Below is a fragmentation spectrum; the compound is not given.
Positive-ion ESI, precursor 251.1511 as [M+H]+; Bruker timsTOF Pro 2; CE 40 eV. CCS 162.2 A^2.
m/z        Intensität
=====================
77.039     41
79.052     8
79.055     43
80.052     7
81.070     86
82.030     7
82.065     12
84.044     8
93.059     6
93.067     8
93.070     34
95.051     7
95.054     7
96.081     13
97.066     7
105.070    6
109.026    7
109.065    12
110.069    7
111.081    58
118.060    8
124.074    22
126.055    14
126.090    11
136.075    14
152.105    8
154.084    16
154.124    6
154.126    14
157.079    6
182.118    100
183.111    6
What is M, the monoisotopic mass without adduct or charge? 250.1430. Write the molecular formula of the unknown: C12H18N4O2. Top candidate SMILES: O=C(CCn1ccnn1)N1CCC2(CCOC2)C1. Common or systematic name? 1-{2-oxa-7-azaspiro[4.4]nonan-7-yl}-3-(1H-1,2,3-triazol-1-yl)propan-1-one.
